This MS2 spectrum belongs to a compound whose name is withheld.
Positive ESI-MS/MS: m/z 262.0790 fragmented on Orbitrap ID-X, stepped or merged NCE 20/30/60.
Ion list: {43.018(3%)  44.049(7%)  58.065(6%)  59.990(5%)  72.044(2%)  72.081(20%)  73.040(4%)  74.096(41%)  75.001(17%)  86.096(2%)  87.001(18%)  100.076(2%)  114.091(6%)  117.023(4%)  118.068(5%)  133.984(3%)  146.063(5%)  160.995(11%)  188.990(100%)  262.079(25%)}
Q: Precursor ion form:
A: [M+H]+
Q: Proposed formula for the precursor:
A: C8H16N5OS2+
Q: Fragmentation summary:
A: 188.990 C4H5N4OS2+; 74.096 C4H12N+; 72.081 C4H10N+
Q: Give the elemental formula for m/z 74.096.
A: C4H12N+
Q: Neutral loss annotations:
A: C4H11N (diethylamine) to 188.990
Q: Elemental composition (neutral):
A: C8H15N5OS2
Q: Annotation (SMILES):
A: [nH]1nc(SCC(=O)N(CC)CC)n(N)c1=S
